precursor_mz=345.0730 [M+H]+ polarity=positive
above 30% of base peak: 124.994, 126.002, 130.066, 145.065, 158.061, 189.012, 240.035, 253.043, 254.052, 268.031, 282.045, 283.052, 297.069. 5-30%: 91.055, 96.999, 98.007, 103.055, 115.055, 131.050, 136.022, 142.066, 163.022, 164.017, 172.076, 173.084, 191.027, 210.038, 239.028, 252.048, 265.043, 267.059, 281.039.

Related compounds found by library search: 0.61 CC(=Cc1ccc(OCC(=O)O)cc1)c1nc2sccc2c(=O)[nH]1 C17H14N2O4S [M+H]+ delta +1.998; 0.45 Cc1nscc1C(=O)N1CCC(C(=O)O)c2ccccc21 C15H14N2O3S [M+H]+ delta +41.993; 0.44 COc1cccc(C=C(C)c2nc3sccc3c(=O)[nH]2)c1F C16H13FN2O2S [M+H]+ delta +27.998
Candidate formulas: C15H10F2N6S (+0.4 ppm), C17H16N2O2S2 (+1.2 ppm), C11H9N10O2P (+2.8 ppm), C14H14F2N2O4S (+4.3 ppm); 117 CHNOPSFCl formulas within 10 ppm
Molecular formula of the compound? C17H16N2O2S2
Main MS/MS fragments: 282.045 C15H10N2O2S+; 254.052 C14H10N2OS+; 253.043 C14H9N2OS+
Which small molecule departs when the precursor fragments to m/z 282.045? C2H7S
What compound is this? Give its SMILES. COc1ccc(C=C(C)c2nc3sccc3c(=O)[nH]2)cc1SC
MS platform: Bruker timsTOF Pro 2
CE: 60 eV
Collision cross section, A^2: 188.1
